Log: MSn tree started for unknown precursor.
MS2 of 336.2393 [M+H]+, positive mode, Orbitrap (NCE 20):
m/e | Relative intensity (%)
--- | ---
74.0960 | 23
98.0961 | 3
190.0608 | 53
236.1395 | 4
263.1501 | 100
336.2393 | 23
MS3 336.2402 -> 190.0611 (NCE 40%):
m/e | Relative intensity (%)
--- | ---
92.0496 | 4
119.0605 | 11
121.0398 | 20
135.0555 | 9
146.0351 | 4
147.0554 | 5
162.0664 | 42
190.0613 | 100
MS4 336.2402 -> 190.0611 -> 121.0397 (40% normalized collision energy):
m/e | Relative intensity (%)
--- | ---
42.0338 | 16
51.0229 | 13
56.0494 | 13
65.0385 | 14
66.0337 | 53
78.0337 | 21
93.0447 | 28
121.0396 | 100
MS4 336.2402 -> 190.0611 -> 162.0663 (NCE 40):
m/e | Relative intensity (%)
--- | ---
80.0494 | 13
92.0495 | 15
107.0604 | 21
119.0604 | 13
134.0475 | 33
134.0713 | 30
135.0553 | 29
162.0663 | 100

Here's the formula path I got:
C17H30N5O2+ -(C8H22N2)-> C9H8N3O2+ -(CO)-> C8H8N3O+
Best-fit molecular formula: C17H29N5O2. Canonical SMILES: CCN(CC)C(=O)Nc1cc(NC(=O)N(CC)CC)c(C)nc1C.
